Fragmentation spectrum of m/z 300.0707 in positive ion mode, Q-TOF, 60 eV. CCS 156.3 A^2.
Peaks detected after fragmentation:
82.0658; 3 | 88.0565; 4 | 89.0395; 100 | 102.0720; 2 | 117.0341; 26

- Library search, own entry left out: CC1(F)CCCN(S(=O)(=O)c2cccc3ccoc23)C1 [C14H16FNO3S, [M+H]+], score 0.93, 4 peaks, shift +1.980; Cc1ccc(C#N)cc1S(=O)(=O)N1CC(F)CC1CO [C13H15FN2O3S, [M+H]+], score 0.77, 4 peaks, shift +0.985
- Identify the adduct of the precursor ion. [M+H]+
- Uncharged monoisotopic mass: 299.0628
- Formula: C13H14FNO4S
- Give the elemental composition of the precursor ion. C13H15FNO4S+
- Assign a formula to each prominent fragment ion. 117.0341 C8H5O+, 89.0395 C4H6FO+, 88.0565 C4H7FN+
- SMILES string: O=S(=O)(c1cccc2ccoc12)N1CC(F)CC1CO
